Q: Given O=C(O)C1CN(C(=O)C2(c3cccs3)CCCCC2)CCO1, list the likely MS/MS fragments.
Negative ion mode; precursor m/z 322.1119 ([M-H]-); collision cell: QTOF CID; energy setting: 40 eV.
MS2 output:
**high (30-100%)** 96.0031 [C5H4S-]; 165.0753 [C10H13S-]; 252.1065 [C13H18NO2S-]
**low (0-5%)** 156.0410 [C7H8O4-]; 262.0156
